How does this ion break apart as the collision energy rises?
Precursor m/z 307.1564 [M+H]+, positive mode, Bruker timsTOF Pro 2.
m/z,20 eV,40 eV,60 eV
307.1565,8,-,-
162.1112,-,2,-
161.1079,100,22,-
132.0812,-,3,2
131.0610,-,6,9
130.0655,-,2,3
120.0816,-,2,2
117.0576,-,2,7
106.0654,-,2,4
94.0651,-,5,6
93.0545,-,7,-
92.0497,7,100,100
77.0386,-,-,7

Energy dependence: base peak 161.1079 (C10H13N2+) at low CE -> 92.0497 (C6H6N+) at high CE.
Annotate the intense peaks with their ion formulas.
161.1079 C10H13N2+, 92.0497 C6H6N+
Elemental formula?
C18H18N4O
Annotation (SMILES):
c1ccc(-c2noc(CN(Cc3cccnc3)C3CC3)n2)cc1
